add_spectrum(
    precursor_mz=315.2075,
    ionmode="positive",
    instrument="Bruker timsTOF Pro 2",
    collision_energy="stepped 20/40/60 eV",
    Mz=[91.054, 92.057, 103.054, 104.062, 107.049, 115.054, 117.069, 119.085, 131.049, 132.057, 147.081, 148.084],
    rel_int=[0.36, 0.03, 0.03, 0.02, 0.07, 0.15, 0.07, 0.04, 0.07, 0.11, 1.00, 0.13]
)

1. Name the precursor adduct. [M+H]+
2. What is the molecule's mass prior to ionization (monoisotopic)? 314.1994
3. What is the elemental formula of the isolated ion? C19H27N2O2+
4. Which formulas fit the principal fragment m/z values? 147.081 C10H11O+, 132.057 C9H8O+, 131.049 C9H7O+, 119.085 C9H11+, 117.069 C9H9+, 115.054 C9H7+, 107.049 C7H7O+, 91.054 C7H7+
5. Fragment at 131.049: C9H7O+
6. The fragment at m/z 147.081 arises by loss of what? C9H16N2O
7. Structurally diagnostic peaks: 91.054 = benzyl/tropylium
8. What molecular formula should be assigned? C19H26N2O2
9. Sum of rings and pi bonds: 8
10. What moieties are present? amide, methoxy, tertiary amine, benzene ring
11. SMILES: C1CC1C(=O)N1CCCN(CC=Cc2ccccc2OC)CC1
